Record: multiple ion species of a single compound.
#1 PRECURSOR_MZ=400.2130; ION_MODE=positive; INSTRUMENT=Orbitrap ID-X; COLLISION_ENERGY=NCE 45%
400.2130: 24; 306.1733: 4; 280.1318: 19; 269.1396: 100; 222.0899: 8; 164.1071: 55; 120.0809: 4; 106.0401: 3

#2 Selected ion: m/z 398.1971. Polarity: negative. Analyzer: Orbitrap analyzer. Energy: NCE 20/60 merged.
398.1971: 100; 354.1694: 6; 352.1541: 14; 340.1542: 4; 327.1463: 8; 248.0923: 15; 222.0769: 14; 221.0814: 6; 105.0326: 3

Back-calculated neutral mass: 399.2057 from 400.2130 as [M+H]+, 399.2044 from 398.1971 as [M-H]-.
- Molecular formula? C24H25N5O
- Peak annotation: from the [M+H]+ precursor, 280.1318 C16H16N4O+; 222.0899 C13H10N4+; 164.1071 C10H14NO+; 120.0809 C8H10N+
- Write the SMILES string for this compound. Cc1cc(C)cc(Nc2c(-c3ccc(N4CCOCC4)cc3)nc3cnccn23)c1
- Give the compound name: N-(3,5-DIMETHYLPHENYL)-2-[4-(MORPHOLIN-4-YL)PHENYL]IMIDAZO[1,2-A]PYRAZIN-3-AMINE
